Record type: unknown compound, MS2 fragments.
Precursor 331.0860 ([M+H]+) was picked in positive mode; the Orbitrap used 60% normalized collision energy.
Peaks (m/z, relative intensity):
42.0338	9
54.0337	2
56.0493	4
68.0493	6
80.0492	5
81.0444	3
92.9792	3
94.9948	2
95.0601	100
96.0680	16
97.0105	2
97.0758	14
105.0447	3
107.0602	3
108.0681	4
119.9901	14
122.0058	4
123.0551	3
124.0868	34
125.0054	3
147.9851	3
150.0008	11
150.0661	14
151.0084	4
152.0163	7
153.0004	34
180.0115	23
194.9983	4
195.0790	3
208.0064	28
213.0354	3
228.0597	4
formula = C15H14N4O3S
smiles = COC(=O)c1cc2[nH]c(C(=O)N3Cc4cnn(C)c4C3)cc2s1
